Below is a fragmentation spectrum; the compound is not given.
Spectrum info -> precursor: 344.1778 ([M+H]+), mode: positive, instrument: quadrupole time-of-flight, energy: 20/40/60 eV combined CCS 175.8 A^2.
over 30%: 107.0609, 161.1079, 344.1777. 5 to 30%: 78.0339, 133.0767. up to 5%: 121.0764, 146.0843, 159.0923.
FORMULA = C19H22FN3O2
SMILES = CN(C(=O)COc1ccccc1F)C1CCN(c2ccccn2)CC1
